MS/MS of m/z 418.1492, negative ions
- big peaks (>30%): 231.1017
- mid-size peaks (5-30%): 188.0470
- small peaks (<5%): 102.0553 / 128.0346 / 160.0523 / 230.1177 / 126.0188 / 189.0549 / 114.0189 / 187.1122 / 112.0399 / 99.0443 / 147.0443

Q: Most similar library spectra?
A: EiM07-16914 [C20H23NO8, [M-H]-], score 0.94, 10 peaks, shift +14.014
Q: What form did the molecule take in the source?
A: [M-H]-
Q: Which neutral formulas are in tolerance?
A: C16H26ClN5O6 (-1.6 ppm), C21H25NO8 (-3.7 ppm), C17H30ClN5OS2 (-3.7 ppm), C20H32Cl2NO2P (+4.1 ppm); 74 CHNOPSFCl formulas within 5 ppm
Q: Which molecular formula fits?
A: C21H25NO8
Q: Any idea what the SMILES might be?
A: CCCCc1cc(=O)oc2c(C)c(OCC(=O)NC(CCC(=O)O)C(=O)O)ccc12
Q: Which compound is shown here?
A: EiM07-16978
Q: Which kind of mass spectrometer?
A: Orbitrap ID-X
Q: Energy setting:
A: NCE 60
